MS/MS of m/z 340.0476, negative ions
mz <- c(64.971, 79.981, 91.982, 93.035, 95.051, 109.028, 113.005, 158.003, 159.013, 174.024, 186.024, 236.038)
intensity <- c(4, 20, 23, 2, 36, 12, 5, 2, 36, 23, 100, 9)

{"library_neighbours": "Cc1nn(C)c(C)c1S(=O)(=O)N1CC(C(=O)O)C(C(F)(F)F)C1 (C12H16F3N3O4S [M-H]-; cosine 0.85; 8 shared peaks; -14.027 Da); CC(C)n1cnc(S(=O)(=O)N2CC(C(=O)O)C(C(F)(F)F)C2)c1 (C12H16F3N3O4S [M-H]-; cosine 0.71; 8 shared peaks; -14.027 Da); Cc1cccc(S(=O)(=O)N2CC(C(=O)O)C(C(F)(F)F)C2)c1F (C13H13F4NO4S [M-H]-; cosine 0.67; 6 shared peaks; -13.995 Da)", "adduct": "[M-H]-", "candidate_formulas": "C11H17Cl2N3O5 (+1.0 ppm), C12H14F3NO5S (+1.2 ppm), C17H11NO7 (+3.9 ppm); 96 CHNOPSFCl formulas within 10 ppm", "formula": "C12H14F3NO5S", "fragments": "236.038 C11H10NO3S-; 109.028 C4H4F3-; 91.982 CH2NO2S-; 79.981 H2NO2S-; 64.971 HO2S-", "groups": "carboxylic acid, sulfonamide, pyrrolidine, furan, trifluoromethyl", "smiles": "Cc1cc(S(=O)(=O)N2CC(C(=O)O)C(C(F)(F)F)C2)c(C)o1", "instrument": "Bruker timsTOF Pro 2", "collision_energy": "40 eV", "ccs": "163.4"}
